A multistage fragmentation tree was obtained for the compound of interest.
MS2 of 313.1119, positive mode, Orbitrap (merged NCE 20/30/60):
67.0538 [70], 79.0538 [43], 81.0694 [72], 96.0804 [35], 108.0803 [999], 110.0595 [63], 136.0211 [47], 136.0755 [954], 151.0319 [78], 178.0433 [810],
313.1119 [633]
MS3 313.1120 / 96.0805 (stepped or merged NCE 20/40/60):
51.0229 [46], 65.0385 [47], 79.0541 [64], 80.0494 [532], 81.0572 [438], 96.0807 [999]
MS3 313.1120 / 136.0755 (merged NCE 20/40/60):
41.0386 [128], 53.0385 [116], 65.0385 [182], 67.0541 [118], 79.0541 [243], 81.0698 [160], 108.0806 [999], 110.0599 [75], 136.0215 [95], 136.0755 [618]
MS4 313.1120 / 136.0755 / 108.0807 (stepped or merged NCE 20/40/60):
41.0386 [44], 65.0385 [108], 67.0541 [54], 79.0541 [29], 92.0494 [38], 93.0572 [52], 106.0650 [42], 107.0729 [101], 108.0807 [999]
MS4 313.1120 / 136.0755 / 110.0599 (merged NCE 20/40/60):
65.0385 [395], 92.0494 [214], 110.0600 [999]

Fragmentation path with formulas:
C16H17N4OS+, minus C10H7N3OS gives C6H10N+
C16H17N4OS+, minus C8H7N3S gives C8H10NO+, minus CO gives C7H10N+
C16H17N4OS+, minus C8H7N3S gives C8H10NO+, minus C2H2 gives C6H8NO+
adduct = [M+H]+
formula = C16H16N4OS
smiles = Cc1ccc(C)n1CC(=O)Nc1nc(-c2ccccn2)cs1
